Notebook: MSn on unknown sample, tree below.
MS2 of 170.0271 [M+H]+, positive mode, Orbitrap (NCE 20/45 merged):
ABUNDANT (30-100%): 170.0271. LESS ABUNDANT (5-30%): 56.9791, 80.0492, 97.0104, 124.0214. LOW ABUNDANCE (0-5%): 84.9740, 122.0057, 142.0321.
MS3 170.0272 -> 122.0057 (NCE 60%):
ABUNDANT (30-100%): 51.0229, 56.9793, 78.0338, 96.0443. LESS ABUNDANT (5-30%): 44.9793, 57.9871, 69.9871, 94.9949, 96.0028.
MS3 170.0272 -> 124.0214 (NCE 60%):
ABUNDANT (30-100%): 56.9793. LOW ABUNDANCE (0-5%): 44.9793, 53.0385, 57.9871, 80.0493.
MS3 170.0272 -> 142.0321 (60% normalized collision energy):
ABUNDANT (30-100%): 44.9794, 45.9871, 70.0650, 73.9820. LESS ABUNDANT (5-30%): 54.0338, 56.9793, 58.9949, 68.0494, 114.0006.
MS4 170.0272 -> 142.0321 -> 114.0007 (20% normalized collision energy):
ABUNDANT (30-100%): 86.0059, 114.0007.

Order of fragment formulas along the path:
C7H8NO2S+ -(CH4O2)-> C6H4NS+
C7H8NO2S+ -(CH2O2)-> C6H6NS+
C7H8NO2S+ -(CO)-> C6H8NOS+ -(C2H4)-> C4H4NOS+
Give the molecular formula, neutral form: C7H7NO2S
What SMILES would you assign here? O=C(O)c1csc(C2CC2)n1
